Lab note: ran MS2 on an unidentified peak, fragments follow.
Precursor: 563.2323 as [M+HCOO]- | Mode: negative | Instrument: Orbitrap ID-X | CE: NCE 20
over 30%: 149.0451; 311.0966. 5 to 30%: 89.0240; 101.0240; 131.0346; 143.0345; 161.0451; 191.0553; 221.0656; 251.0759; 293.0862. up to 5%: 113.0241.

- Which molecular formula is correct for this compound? C24H38O12
- Class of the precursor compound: Terpene glycosides
- Structural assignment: CC(=O)C=C=C1C(C)(C)CC(O)CC1(C)OC1OC(COC2OCC(O)(CO)C2O)C(O)C(O)C1O
